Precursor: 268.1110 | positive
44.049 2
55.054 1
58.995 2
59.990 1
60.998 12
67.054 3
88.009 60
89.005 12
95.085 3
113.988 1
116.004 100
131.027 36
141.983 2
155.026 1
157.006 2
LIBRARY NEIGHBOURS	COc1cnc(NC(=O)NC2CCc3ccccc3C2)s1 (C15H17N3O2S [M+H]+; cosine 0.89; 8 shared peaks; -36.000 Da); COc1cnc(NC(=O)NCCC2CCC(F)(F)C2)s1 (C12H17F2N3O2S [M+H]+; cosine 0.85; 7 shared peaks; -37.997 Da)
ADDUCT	[M+H]+
NEUTRAL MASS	267.1041
CANDIDATE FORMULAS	C11H19ClFNO3 (-0.1 ppm), C12H17N3O2S (-1.6 ppm), C12H14F5N (-3.4 ppm), C13H18NO3P (+4.8 ppm); 10 CHNOPSFCl formulas within 5 ppm
FORMULA	C12H17N3O2S
FRAGMENTS	131.027 C4H7N2OS+; 116.004 C3H4N2OS+; 88.009 C2H4N2S+; 67.054 C5H7+
SMILES	COc1cnc(NC(=O)NCC2CC=CCC2)s1
INSTRUMENT	Orbitrap ID-X
COLLISION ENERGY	NCE 60
